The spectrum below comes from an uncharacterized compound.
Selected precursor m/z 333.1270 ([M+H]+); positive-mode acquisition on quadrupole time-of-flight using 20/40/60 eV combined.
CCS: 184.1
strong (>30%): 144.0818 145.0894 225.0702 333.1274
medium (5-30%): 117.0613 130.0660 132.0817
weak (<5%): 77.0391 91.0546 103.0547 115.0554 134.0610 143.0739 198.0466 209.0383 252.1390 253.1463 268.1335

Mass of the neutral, [M+H]+ basis: 333.1270 - 1.0073 = 332.1197 Da
We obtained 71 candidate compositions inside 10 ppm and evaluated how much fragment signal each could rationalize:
C17H20N2O3S +0.8 ppm, 100%
C14H21FN2O4S -2.7 ppm, 100%
C11H21N6O2PS +3.9 ppm, 100%
Fragment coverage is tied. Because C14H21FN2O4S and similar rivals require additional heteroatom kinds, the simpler C17H20N2O3S is chosen (+0.8 ppm; RDBE 9).
Candidate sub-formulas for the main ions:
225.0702 C10H13N2O2S+, loss of C7H8O
145.0894 C10H11N+, loss of C7H10NO3S
144.0818 C10H10N+, loss of C7H11NO3S
132.0817 C9H10N+, loss of C8H11NO3S
130.0660 C9H8N+, loss of C8H13NO3S
Bond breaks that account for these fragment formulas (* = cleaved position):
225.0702 *CCN1CCc2cc(S(N)(=O)=O)ccc21
145.0894 *CCN1CCc2cc(*)ccc21
144.0818 *CCN1CCc2cc(*)ccc21
132.0817 *CN1CCc2cc(*)ccc21
Best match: Cc1ccccc1OCCN1CCc2cc(S(N)(=O)=O)ccc21 [C17H20N2O3S]
